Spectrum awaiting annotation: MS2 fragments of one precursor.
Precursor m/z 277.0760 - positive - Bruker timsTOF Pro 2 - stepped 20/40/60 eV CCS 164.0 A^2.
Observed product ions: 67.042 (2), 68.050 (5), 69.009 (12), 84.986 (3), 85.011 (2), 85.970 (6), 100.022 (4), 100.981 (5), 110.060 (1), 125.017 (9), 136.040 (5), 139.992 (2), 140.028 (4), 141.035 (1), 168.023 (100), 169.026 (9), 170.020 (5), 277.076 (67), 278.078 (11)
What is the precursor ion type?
[M+H]+
Give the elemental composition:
C12H12N4O2S
Proposed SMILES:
O=C(Nc1nnc(C2CC2)s1)c1cc(C2CC2)on1
